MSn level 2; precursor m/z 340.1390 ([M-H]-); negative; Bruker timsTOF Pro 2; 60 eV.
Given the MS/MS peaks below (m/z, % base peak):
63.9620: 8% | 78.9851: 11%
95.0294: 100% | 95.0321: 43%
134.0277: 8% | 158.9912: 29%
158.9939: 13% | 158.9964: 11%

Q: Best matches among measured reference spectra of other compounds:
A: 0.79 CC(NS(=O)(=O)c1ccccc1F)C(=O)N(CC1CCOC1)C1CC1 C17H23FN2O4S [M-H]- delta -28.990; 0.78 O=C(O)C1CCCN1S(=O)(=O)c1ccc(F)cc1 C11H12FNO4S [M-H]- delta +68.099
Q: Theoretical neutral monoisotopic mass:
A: 341.1461
Q: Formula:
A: C17H24FNO3S
Q: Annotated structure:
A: CC1(C)CCC(C(=O)NCCS(=O)(=O)c2ccc(F)cc2)CC1
